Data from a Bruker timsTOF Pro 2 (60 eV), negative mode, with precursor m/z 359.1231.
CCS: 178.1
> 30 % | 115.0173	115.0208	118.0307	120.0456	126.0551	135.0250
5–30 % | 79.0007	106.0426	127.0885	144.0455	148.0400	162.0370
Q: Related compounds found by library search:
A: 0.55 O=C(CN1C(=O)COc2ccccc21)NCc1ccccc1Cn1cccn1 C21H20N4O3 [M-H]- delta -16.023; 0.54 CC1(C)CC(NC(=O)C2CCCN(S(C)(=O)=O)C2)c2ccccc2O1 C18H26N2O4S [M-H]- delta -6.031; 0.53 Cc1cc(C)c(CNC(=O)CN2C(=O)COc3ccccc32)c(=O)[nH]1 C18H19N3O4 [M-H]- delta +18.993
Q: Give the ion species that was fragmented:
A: [M-H]-
Q: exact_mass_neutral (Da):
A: 360.1297
Q: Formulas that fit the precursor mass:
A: C16H19F3N2O4 (+1.9 ppm), C27H17F (-2.9 ppm), C15H22F5O2P (+7.3 ppm), C15H25N2O4PS (+8.6 ppm); 97 CHNOPSFCl formulas within 10 ppm
Q: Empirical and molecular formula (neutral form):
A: C16H19F3N2O4
Q: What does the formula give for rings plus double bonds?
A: 7
Q: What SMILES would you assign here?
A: O=C(CN1CCCC1C(=O)O)NCc1cccc(OCC(F)(F)F)c1
Q: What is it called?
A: 1-[({[3-(2,2,2-trifluoroethoxy)phenyl]methyl}carbamoyl)methyl]pyrrolidine-2-carboxylic acid
